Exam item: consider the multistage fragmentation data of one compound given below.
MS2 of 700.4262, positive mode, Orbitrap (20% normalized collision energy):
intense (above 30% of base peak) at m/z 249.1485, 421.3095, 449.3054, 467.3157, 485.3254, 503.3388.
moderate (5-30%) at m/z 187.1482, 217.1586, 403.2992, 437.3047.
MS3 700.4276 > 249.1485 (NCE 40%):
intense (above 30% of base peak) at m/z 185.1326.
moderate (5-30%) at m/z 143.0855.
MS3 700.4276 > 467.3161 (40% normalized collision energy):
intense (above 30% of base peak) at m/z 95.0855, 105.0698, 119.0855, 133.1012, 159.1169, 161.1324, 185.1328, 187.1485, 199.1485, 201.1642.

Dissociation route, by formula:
C36H62NO12+ -(C21H41NO9)-> C15H21O3+
C36H62NO12+ -(C6H19NO8)-> C30H43O4+
Adduct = [M+NH4]+
Formula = C36H58O12
Smiles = CC1(C)CCC2(C(=O)OC3OC(CO)C(O)C(O)C3O)CCC3(C)C(=CCC4C5(C)CC(O)C(O)C(C)(CO)C5C(O)CC43C)C2C1O
Name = Combreglucoside
Main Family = Combretaceae
